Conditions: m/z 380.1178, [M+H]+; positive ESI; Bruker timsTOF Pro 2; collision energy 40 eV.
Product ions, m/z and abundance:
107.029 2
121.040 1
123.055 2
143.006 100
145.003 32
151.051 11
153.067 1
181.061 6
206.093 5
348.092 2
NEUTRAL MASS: 379.1099
FRAGMENTS: 206.093 C10H12N3O2+, 181.061 C8H9N2O3+, 151.051 C7H7N2O2+, 143.006 C7H5ClF+
FORMULA: C18H19ClFN3O3
SMILES: COCCn1nc(C(=O)N(Cc2c(F)cccc2Cl)C2CC2)ccc1=O
NAME: N-[(2-chloro-6-fluorophenyl)methyl]-N-cyclopropyl-1-(2-methoxyethyl)-6-oxo-1,6-dihydropyridazine-3-carboxamide
